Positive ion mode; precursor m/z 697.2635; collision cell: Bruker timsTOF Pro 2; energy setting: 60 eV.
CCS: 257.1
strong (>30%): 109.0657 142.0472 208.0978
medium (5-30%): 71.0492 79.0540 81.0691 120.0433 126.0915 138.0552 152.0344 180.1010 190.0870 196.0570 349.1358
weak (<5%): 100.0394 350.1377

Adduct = [2M+H]+
Formula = C18H18F2N2O3
Fragments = 196.0570 C10H8F2NO+, 180.1010 C10H14NO2+, 126.0915 C7H12NO+, 79.0540 C6H7+, 71.0492 C4H7O+
Smiles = C#CC(NC(=O)C1CC(=O)N(c2ccc(F)c(F)c2)C1)C1CCCO1
Name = 1-(3,4-difluorophenyl)-5-oxo-N-[1-(oxolan-2-yl)prop-2-yn-1-yl]pyrrolidine-3-carboxamide
